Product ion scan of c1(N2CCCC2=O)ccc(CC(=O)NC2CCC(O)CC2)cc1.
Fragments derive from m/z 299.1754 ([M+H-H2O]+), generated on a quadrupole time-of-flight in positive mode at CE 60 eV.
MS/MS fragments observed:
- 30-100%: 174.0920 [C11H12NO+] 106.0658 [C7H8N+] 79.0543 [C6H7+] 81.0703 [C6H9+]
- 5-30%: 131.0860 [C10H11+] 118.0661 [C8H8N+] 119.0733 [C8H9N+] 69.0337 [C4H5O+] 146.0966 [C10H12N+] 77.0387 [C6H5+] 91.0544 [C7H7+] 144.0808 [C10H10N+] 145.0891 [C10H11N+] 202.0873 [C12H12NO2+]
- 0-5%: 129.0705 [C10H9+] 120.0818 [C8H10N+]
